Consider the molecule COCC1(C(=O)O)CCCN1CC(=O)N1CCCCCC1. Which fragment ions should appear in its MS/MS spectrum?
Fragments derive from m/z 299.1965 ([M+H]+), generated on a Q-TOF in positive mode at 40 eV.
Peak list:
82.0657=10 94.0660=13 96.0813=34
98.0605=6 98.0969=4 100.1126=3
110.0607=4 112.1125=2 113.0841=4
114.0918=100 122.0606=2 124.0760=2
126.0920=60 128.1076=2 140.0714=6
142.0867=2 144.1027=17 172.0977=65
221.1657=6 253.1917=21
